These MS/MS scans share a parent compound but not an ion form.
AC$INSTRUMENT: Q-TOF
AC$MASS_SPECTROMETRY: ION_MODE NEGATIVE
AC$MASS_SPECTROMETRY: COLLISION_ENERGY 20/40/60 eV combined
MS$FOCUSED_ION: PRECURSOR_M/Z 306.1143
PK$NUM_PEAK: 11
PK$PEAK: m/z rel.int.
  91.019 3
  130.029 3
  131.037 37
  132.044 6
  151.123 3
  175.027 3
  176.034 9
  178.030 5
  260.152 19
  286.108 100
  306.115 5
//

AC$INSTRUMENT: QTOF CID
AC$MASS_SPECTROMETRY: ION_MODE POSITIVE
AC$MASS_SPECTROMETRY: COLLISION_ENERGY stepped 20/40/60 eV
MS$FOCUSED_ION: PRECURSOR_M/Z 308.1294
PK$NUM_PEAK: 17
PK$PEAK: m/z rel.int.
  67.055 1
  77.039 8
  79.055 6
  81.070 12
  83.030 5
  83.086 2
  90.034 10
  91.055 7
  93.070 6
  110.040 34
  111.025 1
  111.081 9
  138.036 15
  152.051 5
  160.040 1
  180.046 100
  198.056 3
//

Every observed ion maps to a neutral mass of 307.1216 from 306.1143 as [M-H]-; 307.1221 from 308.1294 as [M+H]+.
formula	C16H18FNO4
fragments	from the [M-H]- precursor, 286.108 C16H16NO4-; 176.034 C9H6NO3-; 175.027 C9H5NO3-; 132.044 C8H6NO-
smiles	CC(=O)Nc1cc(C(=O)OC2(C3CCOC3)CC2)ccc1F
name	1-(oxolan-3-yl)cyclopropyl 3-acetamido-4-fluorobenzoate
